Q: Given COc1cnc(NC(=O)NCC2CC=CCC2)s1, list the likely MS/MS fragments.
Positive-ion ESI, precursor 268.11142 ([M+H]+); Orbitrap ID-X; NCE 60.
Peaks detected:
141.98291:2 <C4H2N2O2S+>
131.02702:36 <C4H7N2OS+>
116.00349:100 <C3H4N2OS+>
95.08514:3 <C7H11+>
89.00520:12
88.00861:60 <C2H4N2S+>
67.05390:3 <C5H7+>
60.99781:12
